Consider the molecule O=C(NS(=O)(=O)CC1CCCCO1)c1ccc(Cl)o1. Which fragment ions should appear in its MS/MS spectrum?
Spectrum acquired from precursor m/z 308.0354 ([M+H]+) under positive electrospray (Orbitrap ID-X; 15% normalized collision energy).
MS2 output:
strong (>30%): 81.0696 [C6H9+] 163.0423 [C6H11O3S+] 128.9736 [C5H2ClO2+]
medium (5-30%): 97.0645 [C6H9O+] 146.0002 [C5H5ClNO2+] 99.0801 [C6H11O+]
weak (<5%): 58.0649 308.0359 [C11H15ClNO5S+]
